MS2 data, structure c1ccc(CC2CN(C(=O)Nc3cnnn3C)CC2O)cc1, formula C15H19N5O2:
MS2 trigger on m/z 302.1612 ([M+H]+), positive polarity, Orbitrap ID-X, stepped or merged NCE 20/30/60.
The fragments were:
mz,intensity,formula
56.0128,12,C2H2NO+
68.0492,12,C4H6N+
69.0444,11,C3H5N2+
83.0236,4,C3H3N2O+
91.0539,11,C7H7+
125.0456,100,C4H5N4O+
128.0617,6,C10H8+
143.0854,11,C11H11+
160.1120,23,C11H14N+
178.1226,63,C11H16NO+
302.1614,21,C15H20N5O2+
